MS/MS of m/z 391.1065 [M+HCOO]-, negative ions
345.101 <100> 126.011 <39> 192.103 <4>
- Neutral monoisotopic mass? 346.1084
- Anyone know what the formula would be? C18H19ClN2O3
- Identify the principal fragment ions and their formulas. 345.101 C18H18ClN2O3-; 192.103 C11H14NO2-; 126.011 C6H5ClN-
- Candidate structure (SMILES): O=C(Nc1ccc(Cl)cc1)Nc1cccc(OCC2CCCO2)c1
- State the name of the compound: N-(4-chlorophenyl)-N'-[3-(tetrahydro-2-furanylmethoxy)phenyl]urea
- Which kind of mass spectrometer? Orbitrap ID-X
- Which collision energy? NCE 15%
